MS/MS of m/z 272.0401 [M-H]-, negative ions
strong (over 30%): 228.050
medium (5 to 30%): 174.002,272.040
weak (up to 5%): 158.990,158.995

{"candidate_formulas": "C11H12FNO4S (+1.0 ppm), C14H9ClFN3 (+1.7 ppm), C10H11NO8 (-4.0 ppm), C14H11NO3S (+5.2 ppm), C12H13F2NS2 (+6.0 ppm); 35 CHNOPSFCl formulas within 10 ppm", "formula": "C11H12FNO4S", "fragments": "228.050 C10H11FNO2S-", "smiles": "O=C(O)C1CCN(S(=O)(=O)c2cccc(F)c2)C1", "instrument": "Bruker timsTOF Pro 2", "collision_energy": "20 eV", "ccs": "162.8"}
